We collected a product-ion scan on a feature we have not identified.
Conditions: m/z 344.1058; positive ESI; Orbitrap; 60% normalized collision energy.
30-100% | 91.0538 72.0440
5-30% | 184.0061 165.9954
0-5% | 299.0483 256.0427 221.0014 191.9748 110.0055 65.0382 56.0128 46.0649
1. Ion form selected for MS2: [M+H]+
2. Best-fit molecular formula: C17H17N3O3S
3. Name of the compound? 3-benzyl-N,N,5-trimethyl-2,4-dioxo-1,2,3,4-tetrahydrothieno[2,3-d]pyrimidine-6-carboxamide
4. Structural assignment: Cc1c(C(=O)N(C)C)sc2[nH]c(=O)n(Cc3ccccc3)c(=O)c12
